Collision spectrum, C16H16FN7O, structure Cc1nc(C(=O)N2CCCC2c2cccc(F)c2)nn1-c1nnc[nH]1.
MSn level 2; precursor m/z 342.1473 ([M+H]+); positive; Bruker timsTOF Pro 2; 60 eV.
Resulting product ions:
109.0459; 100% (C7H6F+)
177.0526; 51% (C6H5N6O+)
136.0261; 37%
134.0528; 19% (C9H7F+)
108.0314; 17%
133.0456; 10% (C9H6F+)
128.0626; 10%
129.0703; 8% (C10H9+)
CCS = 181.3
